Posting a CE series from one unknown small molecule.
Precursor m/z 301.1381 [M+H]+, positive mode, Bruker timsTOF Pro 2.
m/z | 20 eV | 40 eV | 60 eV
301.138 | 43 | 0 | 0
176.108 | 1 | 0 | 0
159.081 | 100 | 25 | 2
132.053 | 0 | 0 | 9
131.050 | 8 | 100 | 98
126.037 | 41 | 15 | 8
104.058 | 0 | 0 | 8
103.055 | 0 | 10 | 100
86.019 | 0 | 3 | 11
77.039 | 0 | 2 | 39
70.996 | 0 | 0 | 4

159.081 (C11H11O+) dominates at low energy and 103.055 (C8H7+) at high energy.
Q: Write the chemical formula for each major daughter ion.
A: 159.081 C11H11O+; 131.050 C9H7O+; 126.037 C6H8NS+; 103.055 C8H7+; 77.039 C6H5+
Q: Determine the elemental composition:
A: C17H20N2OS
Q: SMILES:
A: Cc1nc(CNC(=O)c2ccc(C3CCC3)cc2)sc1C
